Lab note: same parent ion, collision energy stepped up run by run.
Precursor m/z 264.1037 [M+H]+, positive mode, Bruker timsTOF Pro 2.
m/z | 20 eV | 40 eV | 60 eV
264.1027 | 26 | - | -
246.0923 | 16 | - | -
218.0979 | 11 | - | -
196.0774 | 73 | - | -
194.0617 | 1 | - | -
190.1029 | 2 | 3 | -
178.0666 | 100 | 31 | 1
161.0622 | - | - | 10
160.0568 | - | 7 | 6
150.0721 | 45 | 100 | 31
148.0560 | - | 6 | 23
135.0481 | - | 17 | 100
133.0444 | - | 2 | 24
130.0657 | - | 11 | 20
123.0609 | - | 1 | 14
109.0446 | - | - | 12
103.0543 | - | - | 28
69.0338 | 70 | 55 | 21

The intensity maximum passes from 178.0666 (C10H9FNO+) at low energy to 135.0481 (C8H6FN+) at high energy.
{"fragments": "246.0923 C14H13FNO2+, 218.0979 C13H13FNO+, 196.0774 C10H11FNO2+, 178.0666 C10H9FNO+, 150.0721 C9H9FN+, 148.0560 C9H7FN+, 135.0481 C8H6FN+, 133.0444 C9H6F+", "formula": "C14H14FNO3", "smiles": "O=C(O)C1Cc2cc(F)ccc2N(C(=O)C2CC2)C1"}
